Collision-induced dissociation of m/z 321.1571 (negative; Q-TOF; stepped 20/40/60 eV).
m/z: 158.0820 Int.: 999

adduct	[M-H]-
candidate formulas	C15H22N4O4 (+0.8 ppm), C12H23FN4O5 (-2.7 ppm), C18H21F3N2 (-4.1 ppm), C15H23ClN6 (-9.0 ppm); 28 CHNOPSFCl formulas within 10 ppm
formula	C15H22N4O4
groups	carboxylic acid; methoxy; urea; pyrrolidine; pyrazole
smiles	COCC1(C(=O)O)CCN(C(=O)Nc2cn(C)nc2C2CC2)C1
